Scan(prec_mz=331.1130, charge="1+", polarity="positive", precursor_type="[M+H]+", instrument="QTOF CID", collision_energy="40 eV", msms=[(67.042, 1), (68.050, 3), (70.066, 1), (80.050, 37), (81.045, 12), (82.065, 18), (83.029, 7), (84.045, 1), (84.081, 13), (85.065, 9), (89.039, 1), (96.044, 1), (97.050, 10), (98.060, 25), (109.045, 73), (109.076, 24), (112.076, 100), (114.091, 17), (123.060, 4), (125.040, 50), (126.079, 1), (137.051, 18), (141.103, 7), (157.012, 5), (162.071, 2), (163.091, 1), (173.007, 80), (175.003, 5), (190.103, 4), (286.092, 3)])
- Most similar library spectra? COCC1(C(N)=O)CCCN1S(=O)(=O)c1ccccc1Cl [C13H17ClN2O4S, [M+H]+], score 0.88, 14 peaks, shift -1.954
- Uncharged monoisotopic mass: 330.1050
- Which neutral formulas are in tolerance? C11H20F2N2O5S (-1.1 ppm), C14H19FN2O4S (+2.3 ppm), C12H24FO5PS (-2.7 ppm), C10H24ClN4O2PS (+3.4 ppm); 74 CHNOPSFCl formulas within 10 ppm
- What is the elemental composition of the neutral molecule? C14H19FN2O4S
- Which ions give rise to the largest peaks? 173.007 C7H6FO2S+; 112.076 C6H10NO+; 109.045 C7H6F+
- Which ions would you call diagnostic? 109.045 = fluorobenzyl
- Write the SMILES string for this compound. COCC1(C(N)=O)CCCN1S(=O)(=O)c1ccc(C)cc1F
